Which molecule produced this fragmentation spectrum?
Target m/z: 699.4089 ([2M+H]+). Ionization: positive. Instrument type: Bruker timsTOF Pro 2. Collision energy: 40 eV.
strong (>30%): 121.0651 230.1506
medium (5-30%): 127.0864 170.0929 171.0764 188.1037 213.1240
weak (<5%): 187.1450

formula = C18H27N3O4
smiles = CC(C)OC(=O)N1CCC(NC(=O)NC2CCCc3occc32)CC1
